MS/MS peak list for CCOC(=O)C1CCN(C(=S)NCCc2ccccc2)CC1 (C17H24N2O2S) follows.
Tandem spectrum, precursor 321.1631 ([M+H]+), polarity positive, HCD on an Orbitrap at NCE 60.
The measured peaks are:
* m/z 55.054 (0.08) <C4H7+>
* m/z 56.049 (0.20) <C3H6N+>
* m/z 67.054 (0.09) <C5H7+>
* m/z 69.070 (0.11) <C5H9+>
* m/z 71.990 (0.09) <C2H2NS+>
* m/z 84.081 (0.96) <C5H10N+>
* m/z 94.065 (0.12) <C6H8N+>
* m/z 105.070 (0.36) <C8H9+>
* m/z 112.076 (1.00) <C6H10NO+>
* m/z 126.037 (0.23) <C6H8NS+>
* m/z 130.086 (0.06) <C6H12NO2+>
* m/z 158.118 (0.15) <C8H16NO2+>
